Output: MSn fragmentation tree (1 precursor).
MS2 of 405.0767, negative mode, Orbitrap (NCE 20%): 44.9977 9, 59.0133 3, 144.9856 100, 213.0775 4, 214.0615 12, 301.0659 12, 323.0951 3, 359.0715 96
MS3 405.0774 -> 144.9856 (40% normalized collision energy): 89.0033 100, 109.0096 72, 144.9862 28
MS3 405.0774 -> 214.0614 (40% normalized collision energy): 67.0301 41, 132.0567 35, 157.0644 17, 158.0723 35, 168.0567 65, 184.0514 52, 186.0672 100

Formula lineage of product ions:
C18H15ClFN4O4- -(C12H12N4O3)-> C6H3ClFO-
C18H15ClFN4O4- -(C7H7ClFNO2)-> C11H8N3O2-
Ionized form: [M+HCOO]-. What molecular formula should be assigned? C17H14ClFN4O2. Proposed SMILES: O=C(COc1ccc(F)cc1Cl)NCc1ccc(-n2ccnc2)nc1.
